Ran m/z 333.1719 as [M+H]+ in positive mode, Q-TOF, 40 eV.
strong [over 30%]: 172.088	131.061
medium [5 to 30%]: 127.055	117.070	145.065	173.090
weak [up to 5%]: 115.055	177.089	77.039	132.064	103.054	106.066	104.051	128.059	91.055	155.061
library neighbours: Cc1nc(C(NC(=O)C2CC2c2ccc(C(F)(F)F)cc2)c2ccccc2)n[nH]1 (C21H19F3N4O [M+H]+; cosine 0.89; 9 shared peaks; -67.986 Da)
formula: C20H20N4O
diagnostic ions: 77.039 = phenyl
smiles: Cc1nc(C(NC(=O)C2CC2c2ccccc2)c2ccccc2)n[nH]1
